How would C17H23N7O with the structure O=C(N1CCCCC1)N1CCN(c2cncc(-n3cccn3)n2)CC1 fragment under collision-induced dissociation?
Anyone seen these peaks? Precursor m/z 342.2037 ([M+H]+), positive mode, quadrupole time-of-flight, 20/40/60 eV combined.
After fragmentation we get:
strong (>30%): 342.204 [C17H24N7O+] 112.076 [C6H10NO+]
medium (5-30%): 257.115 [C12H13N6O+] 69.070 [C5H9+]
weak (<5%): 215.105 [C10H11N6+] 84.081 [C5H10N+]
